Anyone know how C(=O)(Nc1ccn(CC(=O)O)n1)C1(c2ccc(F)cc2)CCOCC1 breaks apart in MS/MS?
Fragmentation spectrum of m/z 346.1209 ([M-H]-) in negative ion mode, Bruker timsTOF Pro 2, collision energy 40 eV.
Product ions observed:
247.0894 <15>
222.0943 <3> (C12H13FNO2-)
179.0872 <36>
177.0723 <10> (C11H10FO-)
108.0197 <100> (C4H2N3O-)
Collision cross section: 179.9
